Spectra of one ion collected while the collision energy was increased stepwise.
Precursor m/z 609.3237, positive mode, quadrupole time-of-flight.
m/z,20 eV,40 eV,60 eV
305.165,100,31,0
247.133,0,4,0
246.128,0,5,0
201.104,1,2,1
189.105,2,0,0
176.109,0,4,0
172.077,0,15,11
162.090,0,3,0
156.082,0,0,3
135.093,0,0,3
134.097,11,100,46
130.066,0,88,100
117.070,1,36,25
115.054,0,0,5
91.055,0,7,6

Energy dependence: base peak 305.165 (C20H21N2O+) at low CE -> 130.066 (C9H8N+) at high CE.
Q: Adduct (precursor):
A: [2M+H]+
Q: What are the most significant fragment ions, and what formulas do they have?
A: 305.165 C20H21N2O+; 172.077 C11H10NO+; 134.097 C9H12N+; 130.066 C9H8N+; 117.070 C9H9+
Q: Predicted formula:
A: C20H20N2O
Q: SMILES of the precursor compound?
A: O=C(CCc1c[nH]c2ccccc12)NC1CC1c1ccccc1
